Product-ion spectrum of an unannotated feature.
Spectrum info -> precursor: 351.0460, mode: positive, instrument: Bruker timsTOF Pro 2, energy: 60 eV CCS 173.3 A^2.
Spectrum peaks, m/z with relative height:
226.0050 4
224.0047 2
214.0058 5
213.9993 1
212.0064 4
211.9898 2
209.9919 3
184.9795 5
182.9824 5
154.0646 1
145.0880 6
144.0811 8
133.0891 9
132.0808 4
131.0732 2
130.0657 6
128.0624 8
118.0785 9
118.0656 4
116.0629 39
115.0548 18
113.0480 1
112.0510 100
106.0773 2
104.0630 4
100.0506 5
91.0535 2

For [M+H]+ the neutral molecule weighs 351.0460 - 1.0073 = 350.0387.
The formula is C14H15BrN4O2 (+2.5 ppm, RDBE 9).
My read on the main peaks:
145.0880 C10H11N+, loss of C4H5BrN3O2
144.0811 C10H10N+, loss of C4H6BrN3O2
133.0891 C9H11N+, loss of C5H5BrN3O2
118.0785 C9H10+, loss of C5H6BrN4O2
116.0629 C9H8+, loss of C5H8BrN4O2
115.0548 C9H7+, loss of C5H9BrN4O2
112.0510 C4H6N3O+, loss of C10H10BrNO
Candidate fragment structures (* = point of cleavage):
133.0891 *c1ccc2c(c1)CCN(*)C2
112.0510 *Cn1ncn(C)c1=O
Compound: c1cc(Br)cc2c1CN(C(=O)Cn1ncn(C)c1=O)CC2; Formula: C14H15BrN4O2
